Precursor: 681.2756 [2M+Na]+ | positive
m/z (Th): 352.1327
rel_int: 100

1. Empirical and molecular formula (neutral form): C19H20FNO3
2. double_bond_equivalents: 10
3. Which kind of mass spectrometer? Bruker timsTOF Pro 2
4. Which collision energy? 40 eV
5. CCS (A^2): 260.8
